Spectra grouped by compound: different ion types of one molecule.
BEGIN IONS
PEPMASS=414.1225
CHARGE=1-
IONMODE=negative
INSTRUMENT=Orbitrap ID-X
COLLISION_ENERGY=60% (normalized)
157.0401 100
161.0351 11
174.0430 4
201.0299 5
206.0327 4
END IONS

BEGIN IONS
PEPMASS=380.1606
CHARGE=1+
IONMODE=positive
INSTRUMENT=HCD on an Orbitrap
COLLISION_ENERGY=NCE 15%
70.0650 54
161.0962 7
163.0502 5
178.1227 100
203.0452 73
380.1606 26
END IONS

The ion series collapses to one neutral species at 379.1531 from 414.1225 as [M+Cl]-; 379.1533 from 380.1606 as [M+H]+.
Question: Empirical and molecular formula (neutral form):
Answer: C21H21N3O4
Question: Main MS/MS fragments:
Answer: from the [M+Cl]- precursor, 201.0299 C10H5N2O3-; 161.0351 C8H5N2O2-; 157.0401 C9H5N2O-
Question: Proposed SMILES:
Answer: COc1ccc(C2CCCN2C(=O)Cn2c(=O)[nH]c3ccccc3c2=O)cc1
